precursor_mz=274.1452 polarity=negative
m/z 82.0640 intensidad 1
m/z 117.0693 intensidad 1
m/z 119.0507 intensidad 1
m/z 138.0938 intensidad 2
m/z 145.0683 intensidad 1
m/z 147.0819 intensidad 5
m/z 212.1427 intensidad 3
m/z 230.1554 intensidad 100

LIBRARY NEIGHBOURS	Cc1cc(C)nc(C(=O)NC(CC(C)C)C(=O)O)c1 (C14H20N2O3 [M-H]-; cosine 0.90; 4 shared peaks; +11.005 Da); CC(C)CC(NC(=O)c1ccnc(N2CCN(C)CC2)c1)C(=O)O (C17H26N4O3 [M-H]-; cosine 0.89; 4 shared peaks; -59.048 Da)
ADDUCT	[M-H]-
FORMULA	C16H21NO3
FRAGMENTS	230.1554 C15H20NO-
NEUTRAL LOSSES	CO2 (carbon dioxide) to 230.1554
SMILES	CC(C)CC1(NC(=O)c2cccc(CC(=O)O)c2)CC1
INSTRUMENT	Bruker timsTOF Pro 2
COLLISION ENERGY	20/40/60 eV combined
CCS	187.7
